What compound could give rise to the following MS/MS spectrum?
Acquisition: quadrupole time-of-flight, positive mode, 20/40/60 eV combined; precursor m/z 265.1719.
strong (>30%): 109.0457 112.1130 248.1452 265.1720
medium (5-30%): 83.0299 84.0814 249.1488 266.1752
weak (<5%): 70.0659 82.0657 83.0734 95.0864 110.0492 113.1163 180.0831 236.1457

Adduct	[M+H]+
Precursor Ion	C15H22FN2O+
Fragments	248.1452 C15H19FNO+; 112.1130 C7H14N+; 109.0457 C7H6F+
Diagnostic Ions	109.0457 = fluorobenzyl; 84.0814 = tetrahydropyridinium (piperidine type)
Formula	C15H21FN2O
Smiles	CC(N)C1CCCN(C(=O)Cc2cccc(F)c2)C1
